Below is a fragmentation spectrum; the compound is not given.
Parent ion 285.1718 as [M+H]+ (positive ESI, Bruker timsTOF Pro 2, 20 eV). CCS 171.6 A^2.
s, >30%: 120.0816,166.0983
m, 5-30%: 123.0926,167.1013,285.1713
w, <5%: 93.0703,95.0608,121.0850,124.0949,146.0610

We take [M+H]+, so the intact neutral weighs 285.1718 - 1.0073 = 284.1645 Da.
Formula: C16H20N4O, +2.9 ppm, RDBE 9 (one of 16 candidates at 10 ppm).
Peak-by-peak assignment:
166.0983 C8H12N3O+, loss of C8H9N
146.0610 C9H8NO+, loss of C7H13N3
123.0926 C7H11N2+, loss of C9H10N2O
120.0816 C8H10N+, loss of C8H11N3O
Fragments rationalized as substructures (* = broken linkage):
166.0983 *C(=O)NC(C)Cc1cc(C)[nH]n1
146.0610 *C(=O)N1Cc2ccccc2C1
123.0926 *C(C)Cc1cc(C)[nH]n1
120.0816 *N1Cc2ccccc2C1
Annotated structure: N-[1-(5-methyl-1H-pyrazol-3-yl)propan-2-yl]-2,3-dihydro-1H-isoindole-2-carboxamide (C16H20N4O), Cc1cc(CC(C)NC(=O)N2Cc3ccccc3C2)n[nH]1
